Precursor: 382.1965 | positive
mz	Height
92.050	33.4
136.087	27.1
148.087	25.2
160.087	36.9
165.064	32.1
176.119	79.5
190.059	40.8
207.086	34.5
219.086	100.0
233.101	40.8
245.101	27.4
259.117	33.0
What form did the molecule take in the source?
[M+H]+
Which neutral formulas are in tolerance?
C17H22F3N7 (+0.9 ppm), C16H26F3N3O4 (+4.4 ppm), C19H25F2N3O3 (+7.4 ppm); 63 CHNOPSFCl formulas within 10 ppm
Composition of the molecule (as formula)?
C17H22F3N7
Best-matching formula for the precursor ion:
C17H23F3N7+
Which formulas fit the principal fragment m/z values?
219.086 C8H10F3N4+, 190.059 C7H7F3N3+, 176.119 C10H14N3+
Best-matching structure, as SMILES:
CN(C)c1cc(C(F)(F)F)nc(N2CCCC(c3n[nH]c(C4CC4)n3)C2)n1
Which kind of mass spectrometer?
Bruker timsTOF Pro 2
Collision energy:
60 eV
Collision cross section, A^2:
184.7
